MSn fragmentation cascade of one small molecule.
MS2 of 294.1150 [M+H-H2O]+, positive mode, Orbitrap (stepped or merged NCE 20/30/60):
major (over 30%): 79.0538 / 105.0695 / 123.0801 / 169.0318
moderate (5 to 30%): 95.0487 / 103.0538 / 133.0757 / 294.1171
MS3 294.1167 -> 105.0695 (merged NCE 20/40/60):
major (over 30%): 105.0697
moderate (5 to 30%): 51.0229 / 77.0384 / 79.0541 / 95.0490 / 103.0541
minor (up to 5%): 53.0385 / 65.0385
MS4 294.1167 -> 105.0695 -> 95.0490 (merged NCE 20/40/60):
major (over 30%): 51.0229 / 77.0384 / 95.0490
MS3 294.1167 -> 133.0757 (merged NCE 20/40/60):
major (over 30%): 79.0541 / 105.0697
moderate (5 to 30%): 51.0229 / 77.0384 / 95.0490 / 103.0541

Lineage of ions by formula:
C15H20NO3S+ -(C7H11NO3S)-> C8H9+
Composition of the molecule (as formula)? C15H21NO4S. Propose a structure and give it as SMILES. Cc1ccc(C)c(S(=O)(=O)N2CCCC2CCC(=O)O)c1.
